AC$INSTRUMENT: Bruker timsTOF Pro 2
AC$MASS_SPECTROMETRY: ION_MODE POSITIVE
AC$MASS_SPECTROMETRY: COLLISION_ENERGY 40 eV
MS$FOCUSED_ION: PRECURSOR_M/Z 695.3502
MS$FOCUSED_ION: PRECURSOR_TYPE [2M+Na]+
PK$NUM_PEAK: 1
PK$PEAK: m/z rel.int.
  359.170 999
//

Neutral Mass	336.1798
Formula	C16H24N4O4
